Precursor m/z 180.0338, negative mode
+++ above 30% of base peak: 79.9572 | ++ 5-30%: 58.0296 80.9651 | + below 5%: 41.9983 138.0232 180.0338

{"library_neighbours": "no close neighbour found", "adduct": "[M-H]-", "candidate_formulas": "C5H11NO4S (+1.1 ppm), C8H8ClN3 (+2.2 ppm), C4H9FN3O2P (-3.1 ppm), C5H9ClFN3O (-4.1 ppm)", "formula": "C5H11NO4S", "precursor_ion": "C5H10NO4S-", "diagnostic_ions": "79.9572 = SO3 radical anion", "class": "Organosulfonic acids and derivatives", "smiles": "CC(=O)NCCCS(=O)(=O)O", "name": "Acamprosate", "instrument": "Orbitrap ID-X", "collision_energy": "NCE 45%"}
